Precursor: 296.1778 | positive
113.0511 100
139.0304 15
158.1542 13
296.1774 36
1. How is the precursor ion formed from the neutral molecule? [M+H]+
2. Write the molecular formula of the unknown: C15H22FN3O2
3. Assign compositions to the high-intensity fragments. 158.1542 C9H20NO+; 139.0304 C6H4FN2O+; 113.0511 C5H6FN2+
4. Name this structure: 3-{[(2S,3R)-2-tert-butyloxolan-3-yl]methyl}-1-(3-fluoropyridin-4-yl)urea
5. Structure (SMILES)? CC(C)(C)C1OCCC1CNC(=O)Nc1ccncc1F
6. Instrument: Bruker timsTOF Pro 2
7. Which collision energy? 20 eV
8. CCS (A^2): 178.1
